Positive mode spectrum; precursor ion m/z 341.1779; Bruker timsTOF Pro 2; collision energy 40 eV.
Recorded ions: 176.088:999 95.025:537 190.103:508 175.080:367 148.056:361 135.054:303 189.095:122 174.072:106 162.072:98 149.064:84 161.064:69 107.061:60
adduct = [M+H]+
neutral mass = 340.1699
precursor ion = C19H22FN4O+
fragments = 190.103 C12H13FN+, 176.088 C11H11FN+, 95.025 C4H3N2O+
formula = C19H21FN4O
rdbe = 11
groups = amide; benzene ring; indole; pyrazole; aryl fluoride
smiles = CC(C)(CNC(=O)c1ccnn1C1CC1)c1c[nH]c2cc(F)ccc12
